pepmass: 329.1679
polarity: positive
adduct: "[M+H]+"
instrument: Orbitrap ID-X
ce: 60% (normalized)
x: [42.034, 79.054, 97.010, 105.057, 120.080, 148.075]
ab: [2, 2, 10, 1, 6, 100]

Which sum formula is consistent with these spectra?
C19H24N2OS
SMILES:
CN(C)c1ccc(C(=O)NCC2(c3cccs3)CCCC2)cc1
